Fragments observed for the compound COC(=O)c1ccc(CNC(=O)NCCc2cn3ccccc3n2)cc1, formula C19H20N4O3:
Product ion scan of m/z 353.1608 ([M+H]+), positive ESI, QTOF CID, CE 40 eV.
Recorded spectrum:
Abundant [30-100%] at m/z 145.0764 [C9H9N2+] 188.0822 [C10H10N3O+].
Less abundant [5-30%] at m/z 132.0684 [C8H8N2+] 133.0763 [C8H9N2+] 162.1029 [C9H12N3+].
Low abundance [0-5%] at m/z 149.0600 [C9H9O2+].
